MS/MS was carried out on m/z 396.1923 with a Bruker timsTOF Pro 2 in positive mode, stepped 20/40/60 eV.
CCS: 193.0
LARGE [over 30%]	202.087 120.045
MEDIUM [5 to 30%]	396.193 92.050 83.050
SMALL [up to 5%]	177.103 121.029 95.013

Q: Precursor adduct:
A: [M+H]+
Q: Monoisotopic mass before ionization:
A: 395.1845
Q: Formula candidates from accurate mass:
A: C22H25N3O4 (+1.3 ppm), C21H30ClNO4 (-3.3 ppm), C19H27ClFN5O (-9.6 ppm); 81 CHNOPSFCl formulas within 10 ppm
Q: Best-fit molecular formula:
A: C22H25N3O4
Q: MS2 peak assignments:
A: 202.087 C12H12NO2+, 120.045 C7H6NO+, 92.050 C6H6N+, 83.050 C5H7O+
Q: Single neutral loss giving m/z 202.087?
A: C10H14N2O2
Q: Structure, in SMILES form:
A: CC1CC1C(=O)Nc1ccc(C(=O)NC2CCN(C(=O)c3ccco3)CC2)cc1
